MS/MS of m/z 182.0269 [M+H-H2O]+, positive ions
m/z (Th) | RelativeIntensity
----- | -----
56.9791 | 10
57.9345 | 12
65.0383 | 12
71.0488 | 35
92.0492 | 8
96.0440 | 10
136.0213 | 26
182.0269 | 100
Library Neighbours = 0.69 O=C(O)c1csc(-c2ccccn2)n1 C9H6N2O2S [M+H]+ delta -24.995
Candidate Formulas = C6H11F2NS2 (+0.5 ppm), C8H9NO3S (-0.6 ppm), C6H3F2N5O (-1.9 ppm), C9H2FN5 (+3.8 ppm), C5H7F2NO5 (+4.8 ppm)
Formula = C8H9NO3S
Smiles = O=C(O)c1csc(C2CCCO2)n1
Instrument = Orbitrap ID-X
Collision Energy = stepped or merged NCE 20/45/60
